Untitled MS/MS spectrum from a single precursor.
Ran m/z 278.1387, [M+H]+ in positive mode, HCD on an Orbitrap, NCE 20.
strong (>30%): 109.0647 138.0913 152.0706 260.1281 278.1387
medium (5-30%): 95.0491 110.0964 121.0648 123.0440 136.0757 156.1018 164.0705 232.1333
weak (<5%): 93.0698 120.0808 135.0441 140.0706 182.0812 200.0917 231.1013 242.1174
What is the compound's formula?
C15H19NO4
Which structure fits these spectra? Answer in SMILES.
c1cc(CC(=O)N2CCC3(CC2)CC3C(=O)O)oc1C
